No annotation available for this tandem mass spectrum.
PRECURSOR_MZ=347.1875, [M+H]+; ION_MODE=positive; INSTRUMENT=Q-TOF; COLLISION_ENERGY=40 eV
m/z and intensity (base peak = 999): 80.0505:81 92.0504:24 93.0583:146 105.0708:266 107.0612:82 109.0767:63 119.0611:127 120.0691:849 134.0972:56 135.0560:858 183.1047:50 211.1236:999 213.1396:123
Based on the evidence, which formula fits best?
C21H22N4O
Any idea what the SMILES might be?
O=C(NCc1ccncc1)N(CCc1ccccc1)Cc1ccncc1
